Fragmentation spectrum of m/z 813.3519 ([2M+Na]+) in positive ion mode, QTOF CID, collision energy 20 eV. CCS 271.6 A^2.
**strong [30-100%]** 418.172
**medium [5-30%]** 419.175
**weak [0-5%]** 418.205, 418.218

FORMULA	C20H24F3N3O2
